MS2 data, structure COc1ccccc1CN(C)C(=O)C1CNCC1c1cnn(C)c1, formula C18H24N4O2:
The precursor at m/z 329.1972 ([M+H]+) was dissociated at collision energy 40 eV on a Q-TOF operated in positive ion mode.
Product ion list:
{"mz_values": [91.0550, 93.0707, 95.0612, 109.0767, 121.0654, 124.0877, 136.0876, 148.0877],
 "intensity_values": [100.0, 15.7, 6.8, 2.5, 78.9, 5.6, 6.1, 2.2],
 "ion": ["C7H7+", "C7H9+", "C5H7N2+", "C6H9N2+", "C8H9O+", "C6H10N3+", "C7H10N3+", "C8H10N3+"]}
CCS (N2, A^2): 179.0
